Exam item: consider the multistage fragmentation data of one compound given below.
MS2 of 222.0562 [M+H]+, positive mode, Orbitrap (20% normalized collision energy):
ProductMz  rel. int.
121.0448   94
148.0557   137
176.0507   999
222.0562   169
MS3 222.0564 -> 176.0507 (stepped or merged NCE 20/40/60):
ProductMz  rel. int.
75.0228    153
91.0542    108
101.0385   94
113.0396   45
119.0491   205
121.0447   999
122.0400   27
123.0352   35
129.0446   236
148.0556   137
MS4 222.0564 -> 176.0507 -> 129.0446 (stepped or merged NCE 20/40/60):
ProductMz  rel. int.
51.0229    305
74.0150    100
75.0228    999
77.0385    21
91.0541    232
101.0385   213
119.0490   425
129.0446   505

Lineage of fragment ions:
C11H9FNO3+ -(CH2O2)-> C10H7FNO+
{"formula": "C11H8FNO3", "name": "2-[2-(4-fluorophenyl)-1,3-oxazol-4-yl]acetic acid", "smiles": "O=C(O)Cc1coc(-c2ccc(F)cc2)n1"}
